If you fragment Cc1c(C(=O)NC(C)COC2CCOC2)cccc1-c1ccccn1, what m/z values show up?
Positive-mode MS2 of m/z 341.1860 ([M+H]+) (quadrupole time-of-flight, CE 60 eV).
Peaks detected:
(167.0737) 999, (168.0808) 501, (196.0765) 198, (141.0705) 57, (166.0659) 57, (153.0579) 30
(170.0947) 27
CCS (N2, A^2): 175.8
